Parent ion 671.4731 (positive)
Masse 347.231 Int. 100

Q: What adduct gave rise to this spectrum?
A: [2M+Na]+
Q: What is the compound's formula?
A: C18H32N2O3
Q: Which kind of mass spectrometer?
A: Bruker timsTOF Pro 2
Q: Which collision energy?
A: 40 eV
Q: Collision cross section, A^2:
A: 267.3
